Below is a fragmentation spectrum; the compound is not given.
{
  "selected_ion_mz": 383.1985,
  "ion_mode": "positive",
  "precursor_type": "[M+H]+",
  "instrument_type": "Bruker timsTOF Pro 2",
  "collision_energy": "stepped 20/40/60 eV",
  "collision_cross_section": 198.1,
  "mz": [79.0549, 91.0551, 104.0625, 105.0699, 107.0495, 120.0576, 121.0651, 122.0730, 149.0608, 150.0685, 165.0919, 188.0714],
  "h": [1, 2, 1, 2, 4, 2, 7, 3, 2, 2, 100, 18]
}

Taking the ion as [M+H]+, the neutral mass is 383.1985 - 1.0073 = 382.1912 Da.
The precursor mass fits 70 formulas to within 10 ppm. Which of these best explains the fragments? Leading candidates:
C19H27FN2O5 +2.2 ppm, 100%
C15H26N8O2S +3.4 ppm, 100%
C19H30N2O4S -3.7 ppm, 100%
C22H26N2O4 +5.1 ppm, 100%
Rather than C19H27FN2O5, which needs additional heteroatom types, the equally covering C22H26N2O4 is selected (+5.1 ppm, RDBE 11).
Assign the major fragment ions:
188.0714 C11H10NO2+, loss of C11H17NO2
165.0919 C10H13O2+, loss of C12H14N2O2
122.0730 C8H10O+, loss of C14H17N2O3
121.0651 C8H9O+, loss of C14H18N2O3; methoxybenzyl
107.0495 C7H7O+, loss of C15H20N2O3; hydroxybenzyl
Fragment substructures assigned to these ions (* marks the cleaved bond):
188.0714 *C(=O)c1ccc2c(c1)CCCC(=O)N2
165.0919 *Cc1cc(OC)c(OC)cc1C
Solution: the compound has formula C22H26N2O4 and SMILES COc1cc(C)c(CN(C)C(=O)c2ccc3c(c2)CCCC(=O)N3)cc1OC.
